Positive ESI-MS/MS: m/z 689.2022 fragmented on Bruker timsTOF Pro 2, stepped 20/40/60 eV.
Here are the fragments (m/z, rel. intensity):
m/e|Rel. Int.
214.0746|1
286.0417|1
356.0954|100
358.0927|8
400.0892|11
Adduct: [2M+Na]+
Neutral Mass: 333.1060
Formula: C15H16FN5OS
Smiles: C=CCSCC(=O)Nc1cc(-n2nnnc2C2CC2)ccc1F
Name: N-[5-(5-cyclopropyl-1H-1,2,3,4-tetrazol-1-yl)-2-fluorophenyl]-2-(prop-2-en-1-ylsulfanyl)acetamide
